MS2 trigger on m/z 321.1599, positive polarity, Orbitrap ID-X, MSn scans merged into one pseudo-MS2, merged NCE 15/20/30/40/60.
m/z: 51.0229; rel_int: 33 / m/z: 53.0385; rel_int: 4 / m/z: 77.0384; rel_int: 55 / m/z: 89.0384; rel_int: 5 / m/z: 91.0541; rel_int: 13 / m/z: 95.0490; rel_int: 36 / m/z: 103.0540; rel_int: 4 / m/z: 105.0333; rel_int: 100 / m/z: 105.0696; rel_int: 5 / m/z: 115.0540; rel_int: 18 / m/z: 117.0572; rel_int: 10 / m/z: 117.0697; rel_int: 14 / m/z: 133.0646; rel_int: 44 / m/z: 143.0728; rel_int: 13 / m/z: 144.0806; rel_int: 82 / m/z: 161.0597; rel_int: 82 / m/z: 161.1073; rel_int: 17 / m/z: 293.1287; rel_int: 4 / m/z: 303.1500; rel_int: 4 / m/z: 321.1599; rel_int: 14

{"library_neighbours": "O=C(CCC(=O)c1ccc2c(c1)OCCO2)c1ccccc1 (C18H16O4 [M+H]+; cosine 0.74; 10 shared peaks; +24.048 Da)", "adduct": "[M+H]+", "formula": "C20H20N2O2", "fragments": "161.0597 C10H9O2+, 144.0806 C10H10N+, 105.0333 C7H5O+", "smiles": "O=C(CCC(=O)c1ccccc1)NCCc1c[nH]c2ccccc12"}
